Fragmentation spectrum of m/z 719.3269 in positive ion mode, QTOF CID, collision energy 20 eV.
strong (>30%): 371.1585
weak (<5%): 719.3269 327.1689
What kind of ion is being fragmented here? [2M+Na]+
Chemical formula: C18H24N2O5
Annotation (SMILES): COc1ccc(NC(=O)C(C)C(=O)O)cc1NC(=O)C1CCCCC1
